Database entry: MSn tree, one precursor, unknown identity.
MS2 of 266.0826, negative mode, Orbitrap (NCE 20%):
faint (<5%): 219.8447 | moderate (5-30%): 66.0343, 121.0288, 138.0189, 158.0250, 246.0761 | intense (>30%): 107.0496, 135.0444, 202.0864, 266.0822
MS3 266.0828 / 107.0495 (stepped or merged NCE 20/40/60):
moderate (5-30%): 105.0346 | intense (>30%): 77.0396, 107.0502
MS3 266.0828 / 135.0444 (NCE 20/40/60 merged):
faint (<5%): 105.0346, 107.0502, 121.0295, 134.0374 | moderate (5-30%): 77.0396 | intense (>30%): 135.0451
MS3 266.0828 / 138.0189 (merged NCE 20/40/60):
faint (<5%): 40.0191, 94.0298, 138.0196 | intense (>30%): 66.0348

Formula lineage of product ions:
C13H13FNO4-, minus C6H6FNO3 gives C7H7O-
C13H13FNO4-, minus C5H6FNO2 gives C8H7O2-
C13H13FNO4-, minus C7H9FO gives C6H4NO3-
Identify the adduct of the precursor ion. [M-H]-
What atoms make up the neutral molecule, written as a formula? C13H14FNO4
Structure, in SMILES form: C1(C(=O)O)CC(F)CN1C(=O)OCc1ccccc1
